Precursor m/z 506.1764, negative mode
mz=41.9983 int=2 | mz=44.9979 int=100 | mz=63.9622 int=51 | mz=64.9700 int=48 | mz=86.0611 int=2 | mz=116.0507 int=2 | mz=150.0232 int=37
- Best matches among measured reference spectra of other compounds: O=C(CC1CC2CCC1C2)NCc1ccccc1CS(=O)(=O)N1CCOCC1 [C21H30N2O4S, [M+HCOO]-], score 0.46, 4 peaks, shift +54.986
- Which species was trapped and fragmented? [M+HCOO]-
- Which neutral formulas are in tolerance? C22H30ClF2NO5 (+0.3 ppm), C19H27N9OS2 (+0.4 ppm), C23H28FN3O4S (-0.6 ppm), C17H30ClF6NO4 (+3.1 ppm), C18H31N5O5S2 (+3.3 ppm); 105 CHNOPSFCl formulas within 5 ppm
- Which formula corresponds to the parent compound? C23H28FN3O4S
- Assign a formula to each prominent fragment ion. 150.0232 C4H8NO3S-; 64.9700 HO2S-; 63.9622 O2S-
- Present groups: sulfonamide, urea, benzene ring, morpholine, pyrrolidine, aryl fluoride
- Inferred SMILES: c1cccc(CS(=O)(=O)N2CCOCC2)c1CNC(=O)N1CCCC1c1ccc(F)cc1
- Instrument: Orbitrap ID-X
- CE: 60% (normalized)
